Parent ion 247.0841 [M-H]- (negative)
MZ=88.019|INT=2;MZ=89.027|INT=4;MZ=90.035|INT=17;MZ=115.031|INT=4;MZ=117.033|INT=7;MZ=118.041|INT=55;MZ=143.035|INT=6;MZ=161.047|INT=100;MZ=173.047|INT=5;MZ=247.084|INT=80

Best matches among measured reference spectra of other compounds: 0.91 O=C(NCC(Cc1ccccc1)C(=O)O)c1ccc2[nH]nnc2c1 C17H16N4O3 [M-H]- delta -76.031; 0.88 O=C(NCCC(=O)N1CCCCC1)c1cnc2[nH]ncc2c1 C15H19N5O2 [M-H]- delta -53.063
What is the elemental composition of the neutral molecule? C11H12N4O3
Can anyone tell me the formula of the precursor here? C11H11N4O3-
Key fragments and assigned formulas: 161.047 C7H5N4O-; 143.035 C7H3N4-; 118.041 C6H4N3-
Enter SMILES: CC(CNC(=O)c1ccc2[nH]nnc2c1)C(=O)O
Substance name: 3-[(1H-1,2,3-benzotriazol-5-yl)formamido]-2-methylpropanoic acid
MS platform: Bruker timsTOF Pro 2
CE: stepped 20/40/60 eV
Collision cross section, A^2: 158.4
